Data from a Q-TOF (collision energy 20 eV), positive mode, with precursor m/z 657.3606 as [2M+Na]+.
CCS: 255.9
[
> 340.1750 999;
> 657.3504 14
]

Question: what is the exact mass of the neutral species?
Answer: 317.1852
Question: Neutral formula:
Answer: C16H23N5O2
Question: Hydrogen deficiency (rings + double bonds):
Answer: 8
